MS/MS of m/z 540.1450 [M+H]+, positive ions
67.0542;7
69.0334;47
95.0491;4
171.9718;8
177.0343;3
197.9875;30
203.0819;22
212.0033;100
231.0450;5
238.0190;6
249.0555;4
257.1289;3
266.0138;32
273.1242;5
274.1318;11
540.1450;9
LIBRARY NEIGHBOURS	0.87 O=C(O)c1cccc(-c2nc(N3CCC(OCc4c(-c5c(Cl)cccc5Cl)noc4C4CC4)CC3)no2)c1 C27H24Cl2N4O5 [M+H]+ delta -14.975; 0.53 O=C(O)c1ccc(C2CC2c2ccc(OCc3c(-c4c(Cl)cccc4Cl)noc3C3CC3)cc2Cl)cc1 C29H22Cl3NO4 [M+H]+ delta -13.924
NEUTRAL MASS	539.1379
CANDIDATE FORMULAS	C35H25NOS2 (-0.1 ppm), C28H27Cl2N3O4 (-0.3 ppm), C19H26Cl2F3N9S (+3.0 ppm), C21H23ClF5N5O4 (+3.4 ppm), C21H32Cl2FN5O2S2 (+3.5 ppm); 270 CHNOPSFCl formulas within 5 ppm
FORMULA	C28H27Cl2N3O4
FRAGMENTS	273.1242 C15H17N2O3+; 266.0138 C13H10Cl2NO+; 238.0190 C12H10Cl2N+; 212.0033 C10H8Cl2N+; 203.0819 C11H11N2O2+; 197.9875 C9H6Cl2N+; 69.0334 C4H5O+; 67.0542 C5H7+
RDBE	16
GROUPS	carboxylic acid, aniline nitrogen, benzene ring, indole, piperidine, aryl chloride
SMILES	Cn1cc(C(=O)O)c2ccc(N3CCC(OCc4c(-c5c(Cl)cccc5Cl)noc4C4CC4)CC3)cc21
INSTRUMENT	Orbitrap ID-X
COLLISION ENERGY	merged NCE 20/45/60
